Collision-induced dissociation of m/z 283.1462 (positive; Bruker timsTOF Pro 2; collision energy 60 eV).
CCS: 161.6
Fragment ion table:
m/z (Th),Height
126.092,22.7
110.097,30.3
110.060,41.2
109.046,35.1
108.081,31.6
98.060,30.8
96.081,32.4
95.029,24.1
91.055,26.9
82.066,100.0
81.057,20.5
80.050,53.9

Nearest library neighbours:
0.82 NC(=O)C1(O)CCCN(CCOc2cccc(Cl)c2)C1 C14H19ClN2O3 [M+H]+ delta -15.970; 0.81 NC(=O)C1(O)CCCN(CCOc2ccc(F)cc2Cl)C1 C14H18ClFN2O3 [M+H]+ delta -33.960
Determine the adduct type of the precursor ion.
[M+H]+
Formulas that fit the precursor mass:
C14H19FN2O3 (+3.4 ppm), C12H16F2N6 (-5.4 ppm), C8H20FN6O2P (+7.0 ppm), C11H23FN2O3S (-8.6 ppm); 24 CHNOPSFCl formulas within 10 ppm
Which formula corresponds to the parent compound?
C14H19FN2O3
Which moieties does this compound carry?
amide, alcohol, tertiary amine, benzene ring, piperidine, aryl fluoride
Top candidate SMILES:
NC(=O)C1(O)CCCN(CCOc2ccccc2F)C1
What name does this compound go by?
1-[2-(2-fluorophenoxy)ethyl]-3-hydroxypiperidine-3-carboxamide
